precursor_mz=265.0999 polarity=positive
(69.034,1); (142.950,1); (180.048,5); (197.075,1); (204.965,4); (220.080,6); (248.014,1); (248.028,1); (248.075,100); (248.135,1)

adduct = [M+H]+
neutral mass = 264.0932
candidate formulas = C10H14F2N2O4 (+1.7 ppm), C13H16N2O2S (-2.4 ppm), C15H17ClO2 (+3.5 ppm), C14H17O3P (+4.1 ppm), C13H13F5 (-4.2 ppm); 13 CHNOPSFCl formulas within 5 ppm
formula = C13H16N2O2S
fragments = 248.075 C13H14NO2S+, 220.080 C12H14NOS+, 180.048 C9H10NOS+
rdbe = 7
smiles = NC(=O)c1c(NC(=O)C2CC2)sc2c1CCCC2
instrument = Orbitrap ID-X
collision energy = NCE 20%
